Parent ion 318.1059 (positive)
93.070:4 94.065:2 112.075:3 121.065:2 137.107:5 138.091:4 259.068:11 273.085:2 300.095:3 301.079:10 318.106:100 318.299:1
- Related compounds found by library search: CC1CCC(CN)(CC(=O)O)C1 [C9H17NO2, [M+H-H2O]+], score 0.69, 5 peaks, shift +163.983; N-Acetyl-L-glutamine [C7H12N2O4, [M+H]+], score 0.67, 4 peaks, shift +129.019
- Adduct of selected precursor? [M+H]+
- Candidate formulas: C13H14F3N3O3 (-0.3 ppm), C9H13F2N9S (+1.1 ppm), C11H19N5O2S2 (+1.9 ppm), C14H18F2NO3P (-1.9 ppm), C9H16N7O4P (-4.8 ppm); 28 CHNOPSFCl formulas within 5 ppm
- Which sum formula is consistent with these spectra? C13H14F3N3O3
- Count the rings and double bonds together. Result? 7
- Predicted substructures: amide; lactam; piperidine; trifluoromethyl
- Structure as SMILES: O=C1CCC2CN(C(=O)c3coc(C(F)(F)F)n3)CCC2N1
- Instrument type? Orbitrap ID-X
- Collision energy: NCE 20
